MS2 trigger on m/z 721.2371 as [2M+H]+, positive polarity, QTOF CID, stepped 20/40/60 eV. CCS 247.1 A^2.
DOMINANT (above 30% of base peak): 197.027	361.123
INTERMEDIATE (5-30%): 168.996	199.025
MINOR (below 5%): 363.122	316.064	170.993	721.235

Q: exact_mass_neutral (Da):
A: 360.1144
Q: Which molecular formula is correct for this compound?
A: C18H20N2O4S
Q: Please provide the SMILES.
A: CCNC(=O)c1cccc(NC(=O)c2ccccc2S(=O)(=O)CC)c1
